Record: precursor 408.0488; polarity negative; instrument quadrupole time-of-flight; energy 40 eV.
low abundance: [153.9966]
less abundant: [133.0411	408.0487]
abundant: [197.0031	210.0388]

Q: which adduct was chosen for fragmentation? [M-H]-
Elemental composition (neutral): C20H15N3O3S2
Which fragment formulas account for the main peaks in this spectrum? 210.0388 C13H8NS-; 197.0031 C7H5N2O3S-; 153.9966 C6H4NO2S-
Putative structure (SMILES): NS(=O)(=O)c1cccc(NC(=O)c2cc(-c3cccs3)nc3ccccc23)c1
